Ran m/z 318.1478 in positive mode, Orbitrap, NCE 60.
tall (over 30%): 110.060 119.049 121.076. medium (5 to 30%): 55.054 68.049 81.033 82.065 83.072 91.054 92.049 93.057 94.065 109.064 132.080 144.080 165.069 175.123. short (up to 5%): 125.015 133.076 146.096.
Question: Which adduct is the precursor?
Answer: [M+H]+
Question: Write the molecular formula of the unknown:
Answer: C21H19NO2
Question: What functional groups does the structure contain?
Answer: amide, alcohol, benzene ring
Question: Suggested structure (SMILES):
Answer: Cc1ccc(C(=O)Nc2cccc(C(O)c3ccccc3)c2)cc1
